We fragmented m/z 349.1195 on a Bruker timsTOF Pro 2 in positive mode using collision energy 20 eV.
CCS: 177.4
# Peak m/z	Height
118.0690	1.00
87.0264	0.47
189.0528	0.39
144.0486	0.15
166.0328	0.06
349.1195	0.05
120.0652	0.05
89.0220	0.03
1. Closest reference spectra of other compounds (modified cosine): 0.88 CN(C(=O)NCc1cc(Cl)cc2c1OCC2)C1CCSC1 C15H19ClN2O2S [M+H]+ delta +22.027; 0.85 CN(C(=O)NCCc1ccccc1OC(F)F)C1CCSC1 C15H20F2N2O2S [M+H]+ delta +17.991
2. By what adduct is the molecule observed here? [M+H]+
3. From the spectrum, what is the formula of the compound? C15H19F3N2O2S
4. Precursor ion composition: C15H20F3N2O2S+
5. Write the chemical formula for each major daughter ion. 189.0528 C9H8F3O+, 118.0690 C5H12NS+, 87.0264 C4H7S+
6. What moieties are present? methoxy, urea, thioether, benzene ring, trifluoromethyl
7. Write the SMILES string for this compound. COc1ccc(C(NC(=O)N(C)C2CCSC2)C(F)(F)F)cc1
